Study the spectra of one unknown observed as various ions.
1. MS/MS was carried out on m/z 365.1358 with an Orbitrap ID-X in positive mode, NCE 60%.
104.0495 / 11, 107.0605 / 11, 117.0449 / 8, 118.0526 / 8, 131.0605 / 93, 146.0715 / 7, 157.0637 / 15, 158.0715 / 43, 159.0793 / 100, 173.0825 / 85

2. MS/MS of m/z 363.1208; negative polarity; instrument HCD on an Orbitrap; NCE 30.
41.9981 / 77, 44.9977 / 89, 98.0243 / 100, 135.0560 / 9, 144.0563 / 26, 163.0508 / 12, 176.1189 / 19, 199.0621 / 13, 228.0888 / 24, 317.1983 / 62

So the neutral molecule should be 364.1285 from 365.1358 as [M+H]+, 364.1281 from 363.1208 as [M-H]-.
Q: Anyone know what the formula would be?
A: C18H16N6O3
Q: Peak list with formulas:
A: from the [M+H]+ precursor, 173.0825 C9H9N4+, 158.0715 C9H8N3+, 131.0605 C8H7N2+, 117.0449 C7H5N2+, 107.0605 C6H7N2+
Q: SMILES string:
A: c1(-n2ccnc2)cc(CNC(=O)CCc2nc(-c3ccco3)no2)ccn1
